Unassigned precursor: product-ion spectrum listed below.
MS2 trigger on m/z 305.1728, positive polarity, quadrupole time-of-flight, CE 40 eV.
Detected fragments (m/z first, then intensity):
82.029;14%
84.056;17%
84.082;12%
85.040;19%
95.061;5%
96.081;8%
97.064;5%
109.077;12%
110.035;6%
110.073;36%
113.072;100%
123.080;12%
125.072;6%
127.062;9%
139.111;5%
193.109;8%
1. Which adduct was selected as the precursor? [M+H]+
2. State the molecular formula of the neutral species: C14H20N6O2
3. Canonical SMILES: CCn1cc(OC2CCCC2NC(=O)c2cnnn2C)cn1
4. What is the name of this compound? N-[(1S,2R)-2-[(1-ethyl-1H-pyrazol-4-yl)oxy]cyclopentyl]-1-methyl-1H-1,2,3-triazole-5-carboxamide
